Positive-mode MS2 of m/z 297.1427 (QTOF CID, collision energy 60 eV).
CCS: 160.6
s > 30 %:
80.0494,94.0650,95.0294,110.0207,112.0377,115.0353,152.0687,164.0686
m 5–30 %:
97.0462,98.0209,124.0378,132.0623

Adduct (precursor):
[M+H]+
Which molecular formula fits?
C12H19F3N2O3
Annotation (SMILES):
CCOCC(=O)N1CC(NC(C)=O)CCC1C(F)(F)F
